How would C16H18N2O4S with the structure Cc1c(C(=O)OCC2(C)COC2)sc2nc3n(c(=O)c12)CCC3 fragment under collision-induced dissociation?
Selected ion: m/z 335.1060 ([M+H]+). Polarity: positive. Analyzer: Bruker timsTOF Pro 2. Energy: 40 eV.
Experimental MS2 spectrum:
207.059:11 251.049:100 253.046:7 305.095:2
CCS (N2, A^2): 181.7
